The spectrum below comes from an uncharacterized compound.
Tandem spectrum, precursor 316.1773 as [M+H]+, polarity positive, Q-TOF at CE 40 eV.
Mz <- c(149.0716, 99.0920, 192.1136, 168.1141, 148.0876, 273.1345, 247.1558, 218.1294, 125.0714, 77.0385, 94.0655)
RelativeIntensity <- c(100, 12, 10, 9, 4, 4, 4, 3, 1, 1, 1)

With [M+H]+ as the ion type, we get M = 316.1773 - 1.0073 = 315.1700.
Even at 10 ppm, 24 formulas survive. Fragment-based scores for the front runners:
C16H21N5O2 +1.6 ppm, 100%
C13H22FN5O3 -2.0 ppm, 98%
C14H26N3O3P -3.7 ppm, 98%
C8H26ClN9S -6.4 ppm, 96%
Candidate C16H21N5O2 preferred (+1.6 ppm, RDBE 9); candidates such as C13H22FN5O3 achieve the same coverage only with more heteroatom kinds.
Here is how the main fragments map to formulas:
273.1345 C14H17N4O2+, loss of C2H5N
247.1558 C13H19N4O+, loss of C3H3NO
192.1136 C10H14N3O+, loss of C6H8N2O
168.1141 C8H14N3O+, loss of C8H8N2O
149.0716 C8H9N2O+, loss of C8H13N3O
148.0876 C8H10N3+, loss of C8H12N2O2
99.0920 C5H11N2+, loss of C11H11N3O2
Product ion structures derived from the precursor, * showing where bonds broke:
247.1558 *CN1CCN(C(=O)c2[nH]nc3c2CCCC3)CC1
168.1141 *N1CCN(Cc2ccon2)CC1
149.0716 *C(=O)c1[nH]nc2c1CCCC2
99.0920 *CN1CCN(*)CC1
The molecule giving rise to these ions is O=C(c1[nH]nc2c1CCCC2)N1CCN(Cc2ccon2)CC1 (C16H21N5O2).
